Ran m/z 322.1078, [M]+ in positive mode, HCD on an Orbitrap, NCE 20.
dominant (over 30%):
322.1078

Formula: C19H16NO4+
Precursor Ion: C19H16NO4+
Class: Alkaloids and derivatives > Protoberberine alkaloids and derivatives
Np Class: Alkaloids > Tyrosine alkaloids > Protoberberine alkaloids
Name: Groenlandicine
Smiles: COc1cc2c(cc1O)CC[n+]1cc3c4c(ccc3cc1-2)OCO4
